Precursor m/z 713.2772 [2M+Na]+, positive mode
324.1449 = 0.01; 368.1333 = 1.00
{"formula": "C16H19N5O4", "instrument": "Bruker timsTOF Pro 2", "collision_energy": "20 eV", "ccs": "271.1"}
